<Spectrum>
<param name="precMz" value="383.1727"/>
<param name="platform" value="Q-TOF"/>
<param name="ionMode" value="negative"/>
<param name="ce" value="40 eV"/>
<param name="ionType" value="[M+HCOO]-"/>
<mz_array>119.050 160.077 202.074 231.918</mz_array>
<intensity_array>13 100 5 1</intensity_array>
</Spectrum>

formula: C19H22N4O2
fragments: 202.074 C11H10N2O2-, 160.077 C10H10NO-, 119.050 C8H7O-
smiles: CC(NC(=O)NC1CCCc2c1cnn2C)c1cc2ccccc2o1
name: 1-[1-(1-benzofuran-2-yl)ethyl]-3-(1-methyl-4,5,6,7-tetrahydro-1H-indazol-4-yl)urea
